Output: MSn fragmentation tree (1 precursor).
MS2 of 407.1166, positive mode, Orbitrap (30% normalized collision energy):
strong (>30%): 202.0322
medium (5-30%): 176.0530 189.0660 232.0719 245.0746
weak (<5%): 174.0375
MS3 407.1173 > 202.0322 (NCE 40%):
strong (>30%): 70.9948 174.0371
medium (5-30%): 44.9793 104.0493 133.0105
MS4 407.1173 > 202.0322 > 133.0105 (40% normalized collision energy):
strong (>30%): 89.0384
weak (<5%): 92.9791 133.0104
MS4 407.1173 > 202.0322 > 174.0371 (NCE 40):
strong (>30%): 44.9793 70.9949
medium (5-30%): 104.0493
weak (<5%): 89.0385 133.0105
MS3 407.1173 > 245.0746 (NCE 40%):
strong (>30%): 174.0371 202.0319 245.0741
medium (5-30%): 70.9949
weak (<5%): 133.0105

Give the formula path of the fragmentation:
C21H19N4O3S+ -(C10H11N3O2)-> C11H8NOS+ -(CO)-> C10H8NS+
C21H19N4O3S+ -(C8H6N2O2)-> C13H13N2OS+
{"adduct": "[M+H]+", "formula": "C21H18N4O3S", "smiles": "Cc1nc(-c2ccccc2)sc1C(=O)NCCn1nc(-c2ccco2)ccc1=O"}
